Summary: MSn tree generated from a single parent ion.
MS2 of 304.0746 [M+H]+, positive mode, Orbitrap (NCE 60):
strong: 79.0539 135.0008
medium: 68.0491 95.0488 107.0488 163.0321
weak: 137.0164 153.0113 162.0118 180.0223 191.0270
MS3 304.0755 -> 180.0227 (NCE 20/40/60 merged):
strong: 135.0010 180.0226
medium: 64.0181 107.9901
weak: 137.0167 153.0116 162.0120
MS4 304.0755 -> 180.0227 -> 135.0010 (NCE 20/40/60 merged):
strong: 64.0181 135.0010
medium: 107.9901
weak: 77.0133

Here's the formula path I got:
C14H14N3O3S+ -(C7H8O2)-> C7H6N3OS+ -(CH3NO)-> C6H3N2S+
Molecular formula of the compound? C14H13N3O3S. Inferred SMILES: C12CCC(CC1C(=O)O)N2C(=O)c1ncnc2ccsc12.
